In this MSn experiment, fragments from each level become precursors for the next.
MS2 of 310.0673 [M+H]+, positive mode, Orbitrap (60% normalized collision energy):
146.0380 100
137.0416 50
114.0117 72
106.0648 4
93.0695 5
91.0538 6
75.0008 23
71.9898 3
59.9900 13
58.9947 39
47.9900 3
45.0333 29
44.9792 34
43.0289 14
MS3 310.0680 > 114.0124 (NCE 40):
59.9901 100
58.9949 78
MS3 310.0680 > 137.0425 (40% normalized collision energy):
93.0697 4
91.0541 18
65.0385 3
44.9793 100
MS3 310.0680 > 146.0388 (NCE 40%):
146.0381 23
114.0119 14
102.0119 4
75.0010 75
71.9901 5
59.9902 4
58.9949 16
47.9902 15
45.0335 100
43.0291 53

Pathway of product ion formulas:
C13H16N3O2S2+ -(C10H12O2S)-> C3H4N3S+
C13H16N3O2S2+ -(C5H7N3O2S)-> C8H9S+
C13H16N3O2S2+ -(C9H8OS)-> C4H8N3OS+
FORMULA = C13H15N3O2S2
SMILES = COCc1nnc(NC(=O)CSc2ccc(C)cc2)s1
